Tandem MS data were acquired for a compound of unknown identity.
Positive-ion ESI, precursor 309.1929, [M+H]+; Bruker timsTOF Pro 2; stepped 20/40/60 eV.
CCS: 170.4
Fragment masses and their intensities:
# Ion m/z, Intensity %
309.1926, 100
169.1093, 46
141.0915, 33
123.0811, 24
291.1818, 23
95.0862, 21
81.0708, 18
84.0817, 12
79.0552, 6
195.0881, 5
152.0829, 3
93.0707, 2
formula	C15H24N4O3
smiles	CC1CCC(CCC(=O)N2CCC(n3cn[nH]c3=O)CC2)O1
